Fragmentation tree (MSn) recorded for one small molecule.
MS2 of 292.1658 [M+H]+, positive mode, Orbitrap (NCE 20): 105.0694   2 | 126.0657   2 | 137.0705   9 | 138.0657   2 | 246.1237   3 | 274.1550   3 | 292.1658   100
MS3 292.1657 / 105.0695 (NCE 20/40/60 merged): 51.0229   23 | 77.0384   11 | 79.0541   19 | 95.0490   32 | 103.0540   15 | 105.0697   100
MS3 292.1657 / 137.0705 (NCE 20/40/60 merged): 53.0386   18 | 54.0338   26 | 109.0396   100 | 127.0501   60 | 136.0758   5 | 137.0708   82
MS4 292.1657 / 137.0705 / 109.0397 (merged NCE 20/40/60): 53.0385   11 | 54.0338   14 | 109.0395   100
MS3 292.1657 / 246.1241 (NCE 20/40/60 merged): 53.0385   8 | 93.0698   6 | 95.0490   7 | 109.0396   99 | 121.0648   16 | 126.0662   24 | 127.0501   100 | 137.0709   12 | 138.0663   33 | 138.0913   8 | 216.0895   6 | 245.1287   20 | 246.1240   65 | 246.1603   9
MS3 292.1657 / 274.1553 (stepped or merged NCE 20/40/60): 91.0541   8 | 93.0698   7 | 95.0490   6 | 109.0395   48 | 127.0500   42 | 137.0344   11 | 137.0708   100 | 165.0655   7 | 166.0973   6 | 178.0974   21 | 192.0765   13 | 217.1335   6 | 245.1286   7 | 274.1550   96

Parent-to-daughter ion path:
C15H22N3O3+, minus C7H13N3O3 gives C8H9+
C15H22N3O3+, minus C8H13NO2 gives C7H9N2O+, minus C2H4 gives C5H5N2O+
C15H22N3O3+, minus C2H6O gives C13H16N3O2+
C15H22N3O3+, minus H2O gives C15H20N3O2+
- Which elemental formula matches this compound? C15H21N3O3
- Which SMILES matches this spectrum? CCn1nc(C)cc1C(=O)N1CCC2(CC1)CC2C(=O)O
